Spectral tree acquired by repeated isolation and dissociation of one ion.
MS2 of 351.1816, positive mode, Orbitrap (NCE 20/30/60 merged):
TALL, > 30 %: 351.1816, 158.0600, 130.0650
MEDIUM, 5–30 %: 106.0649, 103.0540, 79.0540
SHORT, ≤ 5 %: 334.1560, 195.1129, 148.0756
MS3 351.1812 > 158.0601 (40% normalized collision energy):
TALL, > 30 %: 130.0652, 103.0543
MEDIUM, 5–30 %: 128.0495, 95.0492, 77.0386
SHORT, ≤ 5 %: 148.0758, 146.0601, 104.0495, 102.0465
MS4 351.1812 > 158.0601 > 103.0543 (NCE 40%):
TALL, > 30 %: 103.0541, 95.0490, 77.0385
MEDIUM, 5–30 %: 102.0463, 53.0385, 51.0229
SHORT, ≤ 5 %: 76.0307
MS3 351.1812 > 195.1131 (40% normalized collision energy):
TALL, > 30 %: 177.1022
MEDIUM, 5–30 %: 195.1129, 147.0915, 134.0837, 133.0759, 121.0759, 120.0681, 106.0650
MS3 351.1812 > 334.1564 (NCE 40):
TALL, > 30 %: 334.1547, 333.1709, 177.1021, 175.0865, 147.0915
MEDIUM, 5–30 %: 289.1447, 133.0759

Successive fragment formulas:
C20H23N4O2+ -(C10H15N3O)-> C10H8NO+ -(C2HNO)-> C8H7+
C20H23N4O2+ -(H3N)-> C20H20N3O2+
Q: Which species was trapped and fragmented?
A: [M+H]+
Q: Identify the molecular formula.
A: C20H22N4O2
Q: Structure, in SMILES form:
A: Cc1cc2ccc(C(=O)NCc3cccc(N4CCOCC4)n3)cn2c1
